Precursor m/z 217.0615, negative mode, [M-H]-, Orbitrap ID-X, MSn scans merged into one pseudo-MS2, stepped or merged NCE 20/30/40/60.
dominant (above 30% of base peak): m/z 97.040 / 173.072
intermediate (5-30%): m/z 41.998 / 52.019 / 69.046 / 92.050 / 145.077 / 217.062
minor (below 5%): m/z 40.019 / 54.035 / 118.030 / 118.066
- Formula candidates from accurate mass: C11H10N2O3 (-1.7 ppm), C7H14F3O2P (+2.0 ppm), C6H11ClN6O (+2.2 ppm), C6H10F4N2O2 (+4.3 ppm); 6 CHNOPSFCl formulas within 5 ppm
- Give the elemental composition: C11H10N2O3
- Annotated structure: O=C(O)c1cccc(-n2c(C)c[nH]c2=O)c1
- What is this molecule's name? 3-(5-methyl-2-oxo-2,3-dihydro-1H-imidazol-1-yl)benzoic acid
